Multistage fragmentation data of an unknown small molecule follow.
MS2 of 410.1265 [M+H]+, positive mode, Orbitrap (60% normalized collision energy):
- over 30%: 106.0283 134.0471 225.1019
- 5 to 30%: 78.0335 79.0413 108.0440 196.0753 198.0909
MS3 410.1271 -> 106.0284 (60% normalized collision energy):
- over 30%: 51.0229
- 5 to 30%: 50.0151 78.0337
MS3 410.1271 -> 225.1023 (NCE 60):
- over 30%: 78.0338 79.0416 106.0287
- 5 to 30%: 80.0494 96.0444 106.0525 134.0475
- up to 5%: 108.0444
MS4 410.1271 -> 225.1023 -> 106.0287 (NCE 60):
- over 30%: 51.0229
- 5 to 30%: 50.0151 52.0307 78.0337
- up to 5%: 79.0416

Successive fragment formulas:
C22H21ClN3O3+ -(C16H17ClN2O2)-> C6H4NO+
C22H21ClN3O3+ -(C8H8ClNO2)-> C14H13N2O+ -(C8H9N)-> C6H4NO+
Q: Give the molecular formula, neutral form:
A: C22H20ClN3O3
Q: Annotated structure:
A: COc1ccc(NC(=O)C(Cc2ccccc2)NC(=O)c2cccnc2)cc1Cl
